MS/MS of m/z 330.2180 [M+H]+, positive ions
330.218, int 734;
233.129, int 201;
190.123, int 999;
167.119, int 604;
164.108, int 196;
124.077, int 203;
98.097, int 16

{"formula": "C19H27N3O2", "fragments": "233.129 C13H17N2O2+, 190.123 C12H16NO+, 167.119 C9H15N2O+, 164.108 C10H14NO+, 124.077 C7H10NO+", "smiles": "CC(NC(=O)N1CCCC2CC21)c1ccccc1N1CCOCC1", "instrument": "Bruker timsTOF Pro 2", "collision_energy": "20 eV", "ccs": "179.4"}
